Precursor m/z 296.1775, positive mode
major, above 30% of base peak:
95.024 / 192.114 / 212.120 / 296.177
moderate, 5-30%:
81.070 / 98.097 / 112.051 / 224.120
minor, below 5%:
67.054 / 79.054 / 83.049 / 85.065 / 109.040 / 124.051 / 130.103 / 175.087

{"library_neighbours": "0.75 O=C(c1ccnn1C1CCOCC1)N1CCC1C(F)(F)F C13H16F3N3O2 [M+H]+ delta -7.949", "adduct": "[M+H]+", "formula": "C15H22FN3O2", "fragments": "224.120 C11H15FN3O+; 212.120 C10H15FN3O+; 192.114 C10H14N3O+; 112.051 C4H6N3O+; 98.097 C6H12N+; 95.024 C4H3N2O+; 81.070 C6H9+; 79.054 C6H7+", "name": "rac-N-[(1R,2R)-2-fluorocyclohexyl]-1-(oxan-4-yl)-1H-pyrazole-5-carboxamide", "smiles": "O=C(NC1CCCCC1F)c1ccnn1C1CCOCC1", "instrument": "Bruker timsTOF Pro 2", "collision_energy": "20/40/60 eV combined", "ccs": "171.6"}
